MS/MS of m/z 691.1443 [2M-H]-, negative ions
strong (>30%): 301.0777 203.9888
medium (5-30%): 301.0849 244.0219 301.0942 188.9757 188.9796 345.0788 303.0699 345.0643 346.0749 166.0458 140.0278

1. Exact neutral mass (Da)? 346.0754
2. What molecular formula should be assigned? C14H19ClN2O4S
3. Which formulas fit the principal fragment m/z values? 301.0777 C13H18ClN2O2S-; 203.9888 C7H7ClNO2S-
4. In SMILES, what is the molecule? Cc1cc(S(=O)(=O)NC2CCN(CC(=O)O)CC2)ccc1Cl
5. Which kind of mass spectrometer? Bruker timsTOF Pro 2
6. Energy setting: 60 eV
7. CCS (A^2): 246.3
